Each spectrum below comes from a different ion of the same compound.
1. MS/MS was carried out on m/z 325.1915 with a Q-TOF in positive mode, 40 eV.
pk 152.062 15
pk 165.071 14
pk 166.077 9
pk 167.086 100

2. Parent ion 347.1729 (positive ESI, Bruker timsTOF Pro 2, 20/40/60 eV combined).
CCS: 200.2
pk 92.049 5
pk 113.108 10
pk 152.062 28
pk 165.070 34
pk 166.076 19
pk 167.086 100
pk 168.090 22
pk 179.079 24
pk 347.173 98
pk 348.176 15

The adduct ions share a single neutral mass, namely 324.1842 from 325.1915 as [M+H]+, 324.1837 from 347.1729 as [M+Na]+.
{"formula": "C20H24N2O2", "fragments": "from the [M+Na]+ precursor, 179.079 C7H12N2NaO2+; 167.086 C13H11+; 165.070 C13H9+; 113.108 C6H13N2+; 92.049 C6H6N+", "smiles": "CC(C(=O)O)N1CCN(C(c2ccccc2)c2ccccc2)CC1"}
